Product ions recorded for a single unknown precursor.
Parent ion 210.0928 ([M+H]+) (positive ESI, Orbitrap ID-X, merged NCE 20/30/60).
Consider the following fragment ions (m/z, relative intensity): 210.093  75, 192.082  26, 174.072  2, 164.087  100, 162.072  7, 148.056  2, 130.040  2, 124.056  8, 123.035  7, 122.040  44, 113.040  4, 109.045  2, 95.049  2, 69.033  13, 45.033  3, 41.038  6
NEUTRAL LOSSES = H2O (water) to 192.082; CH2O2 (formic acid (or H2O + CO)) to 164.087
FORMULA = C11H12FNO2
SMILES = C1C(C(=O)O)CCN1c1ccccc1F
